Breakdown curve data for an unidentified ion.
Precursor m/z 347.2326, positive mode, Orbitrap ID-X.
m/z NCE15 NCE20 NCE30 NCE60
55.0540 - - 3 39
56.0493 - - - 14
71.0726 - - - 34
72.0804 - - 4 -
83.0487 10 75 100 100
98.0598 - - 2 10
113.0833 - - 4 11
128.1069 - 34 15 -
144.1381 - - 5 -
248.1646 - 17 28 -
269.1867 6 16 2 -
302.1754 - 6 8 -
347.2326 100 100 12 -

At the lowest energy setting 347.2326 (C20H31N2O3+) is the base peak; at the highest, 83.0487 (C5H7O+) is.
1. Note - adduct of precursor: [M+H]+
2. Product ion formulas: 248.1646 C15H22NO2+; 128.1069 C7H14NO+; 113.0833 C6H11NO+; 98.0598 C5H8NO+; 83.0487 C5H7O+; 71.0726 C4H9N+; 56.0493 C3H6N+; 55.0540 C4H7+
3. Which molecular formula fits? C20H30N2O3
4. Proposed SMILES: C1CN(CC)C2(CCOC2)CN1C(=O)COc1cccc(C(C)C)c1
